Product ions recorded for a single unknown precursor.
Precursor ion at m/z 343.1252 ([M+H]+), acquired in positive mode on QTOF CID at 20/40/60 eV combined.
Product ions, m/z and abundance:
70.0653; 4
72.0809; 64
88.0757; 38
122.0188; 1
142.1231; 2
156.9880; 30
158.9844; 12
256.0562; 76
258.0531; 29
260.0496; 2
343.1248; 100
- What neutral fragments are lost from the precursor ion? C4H9NO (morpholine) to 256.0562
- Which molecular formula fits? C16H23ClN2O2S
- Structure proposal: CC(C)(CNC(=O)CSc1ccc(Cl)cc1)N1CCOCC1
